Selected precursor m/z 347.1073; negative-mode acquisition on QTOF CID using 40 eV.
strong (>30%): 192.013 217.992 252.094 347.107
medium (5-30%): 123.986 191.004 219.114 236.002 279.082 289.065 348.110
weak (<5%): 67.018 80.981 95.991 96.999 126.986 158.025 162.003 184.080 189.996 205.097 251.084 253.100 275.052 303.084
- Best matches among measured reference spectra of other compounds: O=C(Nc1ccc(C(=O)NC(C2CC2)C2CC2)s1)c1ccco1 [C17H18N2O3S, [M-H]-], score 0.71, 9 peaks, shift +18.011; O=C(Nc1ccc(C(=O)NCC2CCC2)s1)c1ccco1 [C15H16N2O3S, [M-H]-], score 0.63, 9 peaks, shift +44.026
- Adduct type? [M-H]-
- Molecular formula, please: C17H20N2O4S
- Which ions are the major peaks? 252.094 C12H16N2O2S-; 217.992 C10H4NO3S-; 192.013 C9H6NO2S-
- SMILES: CC1CN(C(=O)c2ccsc2NC(=O)c2ccco2)CC(C)(C)O1
